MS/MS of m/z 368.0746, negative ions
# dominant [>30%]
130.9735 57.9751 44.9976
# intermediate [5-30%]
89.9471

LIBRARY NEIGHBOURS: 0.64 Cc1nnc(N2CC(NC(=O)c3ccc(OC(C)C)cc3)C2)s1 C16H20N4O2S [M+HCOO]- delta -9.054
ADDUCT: [M+HCOO]-
CANDIDATE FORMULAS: C14H17N3O2S2 (+0.6 ppm), C14H9N7O3 (-0.9 ppm), C10H20ClF2NO4S (-1.8 ppm), C11H18FN3O3S2 (-3.0 ppm), C10H18Cl2F3N3O (-4.7 ppm); 38 CHNOPSFCl formulas within 5 ppm
FORMULA: C14H17N3O2S2
NAME: N-(4-ethoxyphenyl)-3-[(5-methyl-1,3,4-thiadiazol-2-yl)sulfanyl]propanamide
SMILES: CCOc1ccc(NC(=O)CCSc2nnc(C)s2)cc1
INSTRUMENT: Orbitrap ID-X
COLLISION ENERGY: NCE 60
